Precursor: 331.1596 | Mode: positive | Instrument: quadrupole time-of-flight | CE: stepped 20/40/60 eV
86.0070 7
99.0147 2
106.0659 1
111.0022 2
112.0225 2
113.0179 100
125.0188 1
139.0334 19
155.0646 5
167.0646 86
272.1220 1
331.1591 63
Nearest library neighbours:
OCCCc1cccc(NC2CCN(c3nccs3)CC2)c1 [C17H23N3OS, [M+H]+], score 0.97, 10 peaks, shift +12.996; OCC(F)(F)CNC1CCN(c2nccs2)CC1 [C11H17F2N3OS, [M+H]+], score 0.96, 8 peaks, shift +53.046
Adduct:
[M+H]+
What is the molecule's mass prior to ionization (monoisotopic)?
330.1514
Formulas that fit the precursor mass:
C14H29ClFO3P (-1.1 ppm), C17H22N4OS (+2.7 ppm), C15H24FN2O3P (+4.4 ppm), C9H18F4N8O (-5.0 ppm), C10H19FN10S (+7.4 ppm); 46 CHNOPSFCl formulas within 10 ppm
Suggest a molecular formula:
C17H22N4OS
Annotate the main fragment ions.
167.0646 C8H11N2S+; 155.0646 C7H11N2S+; 139.0334 C6H7N2S+; 113.0179 C4H5N2S+; 86.0070 C3H4NS+
Assigned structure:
CNC(=O)Cc1ccc(NC2CCN(c3nccs3)CC2)cc1
